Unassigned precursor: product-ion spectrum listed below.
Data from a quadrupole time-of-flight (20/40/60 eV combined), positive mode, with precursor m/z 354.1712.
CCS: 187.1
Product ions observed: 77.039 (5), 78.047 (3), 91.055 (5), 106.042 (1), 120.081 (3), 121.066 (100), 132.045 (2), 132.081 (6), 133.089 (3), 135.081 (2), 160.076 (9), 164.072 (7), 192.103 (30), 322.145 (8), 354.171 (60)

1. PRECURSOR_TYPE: [M+H]+
2. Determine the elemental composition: C21H23NO4
3. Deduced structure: COC(=O)c1cccc2c1CCCN2C(=O)CCc1ccc(OC)cc1
